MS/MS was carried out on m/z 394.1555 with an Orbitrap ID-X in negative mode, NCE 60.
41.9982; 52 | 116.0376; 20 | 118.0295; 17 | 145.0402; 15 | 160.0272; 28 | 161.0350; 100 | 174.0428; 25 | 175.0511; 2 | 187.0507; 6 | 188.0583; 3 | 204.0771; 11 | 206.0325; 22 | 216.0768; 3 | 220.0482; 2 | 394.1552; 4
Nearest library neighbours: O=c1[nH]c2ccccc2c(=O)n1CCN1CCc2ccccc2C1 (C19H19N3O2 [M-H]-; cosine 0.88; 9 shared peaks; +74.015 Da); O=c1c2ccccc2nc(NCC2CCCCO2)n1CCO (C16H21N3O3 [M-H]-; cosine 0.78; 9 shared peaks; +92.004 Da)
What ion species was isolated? [M-H]-
Which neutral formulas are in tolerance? C25H21N3O2 (-1.5 ppm), C15H27FN3O6P (+1.6 ppm), C16H23FN7O2P (-1.8 ppm), C14H23F2N5O6 (+2.9 ppm), C22H22FN3O3 (-4.4 ppm); 50 CHNOPSFCl formulas within 5 ppm
Which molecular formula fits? C22H22FN3O3
What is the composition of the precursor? C22H21FN3O3-
Characteristic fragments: 41.9982 = cyanate
Identify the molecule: Ketanserin
Annotation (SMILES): O=C(c1ccc(F)cc1)C1CCN(CCn2c(=O)[nH]c3ccccc3c2=O)CC1
